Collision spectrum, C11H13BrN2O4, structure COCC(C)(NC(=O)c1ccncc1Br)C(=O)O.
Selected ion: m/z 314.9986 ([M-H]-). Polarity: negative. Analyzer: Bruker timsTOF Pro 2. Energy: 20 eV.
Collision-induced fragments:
78.919: I = 47 (Br-)
155.945: I = 28 (C5H3BrN-)
238.982: I = 100 (C9H8BrN2O-)
314.998: I = 39 (C11H12BrN2O4-)
CCS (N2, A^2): 160.7
